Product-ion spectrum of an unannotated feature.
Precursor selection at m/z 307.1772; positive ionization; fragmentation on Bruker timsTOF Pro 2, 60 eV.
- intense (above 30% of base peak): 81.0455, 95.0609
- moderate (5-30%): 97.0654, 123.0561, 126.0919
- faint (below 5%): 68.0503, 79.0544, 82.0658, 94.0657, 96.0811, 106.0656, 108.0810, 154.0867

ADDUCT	[M+H]+
NEUTRAL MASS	306.1692
FRAGMENTS	126.0919 C7H12NO+; 123.0561 C6H7N2O+; 97.0654 C6H9O+; 95.0609 C5H7N2+; 81.0455 C4H5N2+
FORMULA	C15H22N4O3
RDBE	7
SMILES	CNC(=O)C12CCOCC1CN(C(=O)CCc1c[nH]cn1)C2
NAME	(3aR,7aR)-2-[3-(1H-imidazol-4-yl)propanoyl]-N-methyl-octahydropyrano[3,4-c]pyrrole-7a-carboxamide
